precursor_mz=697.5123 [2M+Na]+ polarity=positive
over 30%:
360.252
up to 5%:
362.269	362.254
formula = C20H35NO3
instrument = Bruker timsTOF Pro 2
collision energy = 60 eV
ccs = 288.7
